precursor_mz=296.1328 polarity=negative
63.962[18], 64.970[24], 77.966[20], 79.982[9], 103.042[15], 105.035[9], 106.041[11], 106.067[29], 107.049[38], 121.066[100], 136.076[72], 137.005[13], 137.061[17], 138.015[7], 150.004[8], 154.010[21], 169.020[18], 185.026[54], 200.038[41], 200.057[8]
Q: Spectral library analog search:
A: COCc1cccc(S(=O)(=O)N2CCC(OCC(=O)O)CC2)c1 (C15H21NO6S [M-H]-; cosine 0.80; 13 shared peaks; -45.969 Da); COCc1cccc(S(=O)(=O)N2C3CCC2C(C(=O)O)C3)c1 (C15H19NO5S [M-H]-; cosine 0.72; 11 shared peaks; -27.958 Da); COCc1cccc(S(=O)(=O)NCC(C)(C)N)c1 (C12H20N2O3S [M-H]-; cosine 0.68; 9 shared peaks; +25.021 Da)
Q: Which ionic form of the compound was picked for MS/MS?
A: [M-H]-
Q: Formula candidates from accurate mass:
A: C15H23NO3S (+0.7 ppm), C13H25F2NS2 (+1.4 ppm), C15H21ClFN3 (-2.4 ppm), C9H24N5O2PS (+4.2 ppm), C14H26Cl2FN (-8.6 ppm); 22 CHNOPSFCl formulas within 10 ppm
Q: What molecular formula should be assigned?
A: C15H23NO3S
Q: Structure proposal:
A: CCC1(CNS(=O)(=O)c2cccc(COC)c2)CCC1
Q: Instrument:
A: Bruker timsTOF Pro 2
Q: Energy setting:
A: 60 eV
Q: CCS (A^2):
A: 174.5
